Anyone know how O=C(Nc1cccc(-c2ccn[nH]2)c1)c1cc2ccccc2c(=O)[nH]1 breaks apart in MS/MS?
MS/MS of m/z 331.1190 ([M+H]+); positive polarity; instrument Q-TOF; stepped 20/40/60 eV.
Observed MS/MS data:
89.0387 / 44; 116.0497 / 3 <C8H6N+>; 117.0345 / 9; 144.0451 / 100 <C9H6NO+>; 172.0400 / 56 <C10H6NO2+>; 313.1086 / 18 <C19H13N4O+>; 331.1194 / 16 <C19H15N4O2+>
Ion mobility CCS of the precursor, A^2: 173.0
